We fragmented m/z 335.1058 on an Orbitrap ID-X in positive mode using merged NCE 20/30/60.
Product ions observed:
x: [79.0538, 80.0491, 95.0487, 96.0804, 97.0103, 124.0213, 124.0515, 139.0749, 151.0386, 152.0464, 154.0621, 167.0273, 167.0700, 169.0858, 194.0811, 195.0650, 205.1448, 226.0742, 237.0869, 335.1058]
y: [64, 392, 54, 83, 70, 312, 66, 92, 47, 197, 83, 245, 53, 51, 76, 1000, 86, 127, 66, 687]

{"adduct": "[M+H]+", "precursor_ion": "C16H19N2O4S+", "formula": "C16H18N2O4S", "name": "3,4,5-trimethoxy-N'-[(2-methyl-3-thienyl)methylene]benzohydrazide", "smiles": "COc1cc(C(=O)NN=Cc2ccsc2C)cc(OC)c1OC"}
